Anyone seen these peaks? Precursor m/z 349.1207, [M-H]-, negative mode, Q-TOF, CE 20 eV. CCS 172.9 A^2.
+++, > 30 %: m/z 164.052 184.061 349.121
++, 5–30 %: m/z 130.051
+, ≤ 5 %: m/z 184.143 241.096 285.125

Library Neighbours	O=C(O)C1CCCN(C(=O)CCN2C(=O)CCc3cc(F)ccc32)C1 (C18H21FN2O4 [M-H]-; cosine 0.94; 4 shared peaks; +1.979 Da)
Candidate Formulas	C13H15F5N6 (+0.4 ppm), C17H19FN2O5 (+0.5 ppm), C14H26ClF3O2S (-4.1 ppm), C17H28ClFS2 (-7.2 ppm); 85 CHNOPSFCl formulas within 10 ppm
Formula	C17H19FN2O5
Fragments	184.061 C8H10NO4-; 164.052 C9H7FNO-; 130.051 C5H8NO3-
Smiles	O=C(O)C1CN(C(=O)CCN2C(=O)CCc3cc(F)ccc32)CCO1
Name	4-[3-(6-fluoro-2-oxo-1,2,3,4-tetrahydroquinolin-1-yl)propanoyl]morpholine-2-carboxylic acid
